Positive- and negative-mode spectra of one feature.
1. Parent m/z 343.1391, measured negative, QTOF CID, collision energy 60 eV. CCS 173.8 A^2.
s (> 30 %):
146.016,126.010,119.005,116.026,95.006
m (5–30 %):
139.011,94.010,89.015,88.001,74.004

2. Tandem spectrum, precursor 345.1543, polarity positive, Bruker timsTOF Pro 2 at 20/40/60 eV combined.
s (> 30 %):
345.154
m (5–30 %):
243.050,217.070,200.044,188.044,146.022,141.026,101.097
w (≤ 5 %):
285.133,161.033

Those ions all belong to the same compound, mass 344.1464 from 343.1391 as [M-H]-, 344.1470 from 345.1543 as [M+H]+.
Formula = C15H19F3N4O2
Fragments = from the [M-H]- precursor, 146.016 C7HFN3-; 116.026 C6H2N3-
Smiles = CCC(C)C(OC)C(=O)NCc1nnc2ccc(C(F)(F)F)cn12
Name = 2-methoxy-3-methyl-N-{[6-(trifluoromethyl)-[1,2,4]triazolo[4,3-a]pyridin-3-yl]methyl}pentanamide
